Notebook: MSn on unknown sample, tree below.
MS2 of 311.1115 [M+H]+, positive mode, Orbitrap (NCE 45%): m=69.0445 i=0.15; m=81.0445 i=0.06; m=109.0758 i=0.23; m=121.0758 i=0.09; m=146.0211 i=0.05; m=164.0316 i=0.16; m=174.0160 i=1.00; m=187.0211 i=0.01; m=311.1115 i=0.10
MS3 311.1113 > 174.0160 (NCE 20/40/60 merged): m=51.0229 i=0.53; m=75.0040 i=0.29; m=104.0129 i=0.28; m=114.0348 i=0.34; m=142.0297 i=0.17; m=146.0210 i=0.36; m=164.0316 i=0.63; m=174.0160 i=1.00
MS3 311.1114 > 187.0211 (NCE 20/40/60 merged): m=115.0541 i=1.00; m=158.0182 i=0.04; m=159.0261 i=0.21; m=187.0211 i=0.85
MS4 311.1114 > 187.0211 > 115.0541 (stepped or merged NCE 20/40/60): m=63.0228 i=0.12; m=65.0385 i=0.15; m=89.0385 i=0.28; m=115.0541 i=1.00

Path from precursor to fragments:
C14H14F3N4O+ -(C7H11N3)-> C7H3F3NO+
Formula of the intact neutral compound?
C14H13F3N4O
SMILES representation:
n1cc(C(=O)N2CC(Cn3ccnc3)C2)ccc1C(F)(F)F
